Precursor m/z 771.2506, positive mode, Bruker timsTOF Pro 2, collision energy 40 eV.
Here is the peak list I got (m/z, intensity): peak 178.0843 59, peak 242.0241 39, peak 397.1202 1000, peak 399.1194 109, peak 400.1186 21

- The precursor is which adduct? [2M+Na]+
- What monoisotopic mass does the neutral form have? 374.1300
- Formula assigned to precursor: C38H44N4NaO8S2+
- Assign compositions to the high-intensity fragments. 178.0843 C8H13NNaO2+
- Annotate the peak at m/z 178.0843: C8H13NNaO2+
- So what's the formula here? C19H22N2O4S
- IHD? 10
- Substructures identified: carboxylic acid, amide, benzene ring, thiazole
- Give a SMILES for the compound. Cc1ccccc1-c1nc(C(=O)N(CCC(=O)O)CC2CCCO2)cs1
